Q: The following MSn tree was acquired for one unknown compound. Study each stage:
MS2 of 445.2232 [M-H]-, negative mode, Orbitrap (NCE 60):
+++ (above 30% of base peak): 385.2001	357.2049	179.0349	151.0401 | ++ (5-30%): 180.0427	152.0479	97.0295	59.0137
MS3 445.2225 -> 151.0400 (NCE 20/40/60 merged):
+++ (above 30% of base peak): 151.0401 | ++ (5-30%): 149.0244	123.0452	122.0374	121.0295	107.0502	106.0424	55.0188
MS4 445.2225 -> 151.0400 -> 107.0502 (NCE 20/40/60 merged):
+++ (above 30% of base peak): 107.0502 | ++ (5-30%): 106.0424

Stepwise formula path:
C25H33O7- -(C17H26O4)-> C8H7O3- -(CO2)-> C7H7O-
Formula	C25H34O7
Smiles	CC(=O)OC1C(O)CC2(C)C(CCC(C)C23Cc2c(O)cc(CO)c(C=O)c2O3)C1(C)C
